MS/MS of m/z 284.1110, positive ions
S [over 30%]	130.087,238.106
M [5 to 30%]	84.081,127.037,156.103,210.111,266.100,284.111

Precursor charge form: [M+H]+
Elemental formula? C11H16F3NO4
Determine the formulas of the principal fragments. 238.106 C10H15F3NO2+, 130.087 C6H12NO2+, 84.081 C5H10N+
Degrees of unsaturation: 3
What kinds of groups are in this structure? carboxylic acid, amide, piperidine, trifluoromethyl
Connectivity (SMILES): CC(OCC(F)(F)F)C(=O)N1CCCCC1C(=O)O
Instrument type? Bruker timsTOF Pro 2
Collision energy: 20 eV
Collision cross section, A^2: 152.4
